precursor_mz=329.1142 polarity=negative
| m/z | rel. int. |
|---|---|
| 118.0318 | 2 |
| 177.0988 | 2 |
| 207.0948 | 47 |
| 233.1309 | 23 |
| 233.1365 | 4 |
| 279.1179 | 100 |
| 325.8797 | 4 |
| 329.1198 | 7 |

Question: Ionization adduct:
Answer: [M-H]-
Question: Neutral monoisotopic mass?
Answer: 330.1214
Question: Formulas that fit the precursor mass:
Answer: C15H20F2N2O2S (+0.4 ppm), C13H14F4N6 (-0.4 ppm), C17H18F4O2 (-8.5 ppm), C17H19ClN4O (-9.9 ppm); 65 CHNOPSFCl formulas within 10 ppm
Question: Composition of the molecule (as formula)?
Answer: C15H20F2N2O2S
Question: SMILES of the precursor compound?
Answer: CSC(C)C(=O)NC1CCN(c2ccccc2OC(F)F)C1
Question: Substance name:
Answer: N-{1-[2-(difluoromethoxy)phenyl]pyrrolidin-3-yl}-2-(methylsulfanyl)propanamide
Question: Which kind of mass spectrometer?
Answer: Bruker timsTOF Pro 2
Question: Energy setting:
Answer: 20 eV
Question: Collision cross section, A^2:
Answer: 175.8
